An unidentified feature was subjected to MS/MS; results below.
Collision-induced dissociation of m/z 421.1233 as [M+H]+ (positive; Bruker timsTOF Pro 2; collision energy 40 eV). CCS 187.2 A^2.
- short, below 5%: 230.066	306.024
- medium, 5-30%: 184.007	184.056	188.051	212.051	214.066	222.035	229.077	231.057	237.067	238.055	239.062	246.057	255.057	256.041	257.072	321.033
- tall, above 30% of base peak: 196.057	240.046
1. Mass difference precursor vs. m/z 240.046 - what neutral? C6H15NO3S
2. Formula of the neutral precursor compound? C20H21FN2O5S
3. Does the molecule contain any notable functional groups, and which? ester; amide; methoxy; sulfonamide; benzene ring; aryl fluoride
4. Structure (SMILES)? COC(=O)c1cc(NC(=O)c2cccc(S(=O)(=O)NC3CCCC3)c2)ccc1F
